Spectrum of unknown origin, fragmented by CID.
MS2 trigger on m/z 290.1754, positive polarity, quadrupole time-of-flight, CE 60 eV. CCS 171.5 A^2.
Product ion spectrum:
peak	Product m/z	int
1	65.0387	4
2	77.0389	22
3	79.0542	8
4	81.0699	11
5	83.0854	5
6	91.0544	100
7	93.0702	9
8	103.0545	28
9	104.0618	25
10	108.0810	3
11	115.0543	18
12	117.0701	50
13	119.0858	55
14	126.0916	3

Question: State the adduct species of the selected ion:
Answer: [M+H]+
Question: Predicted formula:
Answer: C17H23NO3
Question: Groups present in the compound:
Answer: carboxylic acid, amide, benzene ring
Question: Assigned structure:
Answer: Cc1ccccc1C(C)NC(=O)C1CCCC(C(=O)O)C1
